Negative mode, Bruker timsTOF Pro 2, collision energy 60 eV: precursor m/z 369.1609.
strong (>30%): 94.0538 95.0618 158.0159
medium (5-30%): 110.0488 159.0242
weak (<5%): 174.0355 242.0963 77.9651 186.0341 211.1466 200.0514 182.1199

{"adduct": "[M-H]-", "neutral_mass": "370.1675", "precursor_ion": "C16H25N4O4S-", "fragments": "95.0618 C5H7N2-, 94.0538 C5H6N2-", "formula": "C16H26N4O4S", "rdbe": "6", "groups": "amide; sulfonamide; piperidine; pyrazole", "smiles": "Cc1n[nH]c(C)c1S(=O)(=O)N1CCCC(C(=O)NC2CCOCC2)C1", "name": "1-[(3,5-dimethyl-1H-pyrazol-4-yl)sulfonyl]-N-(oxan-4-yl)piperidine-3-carboxamide"}
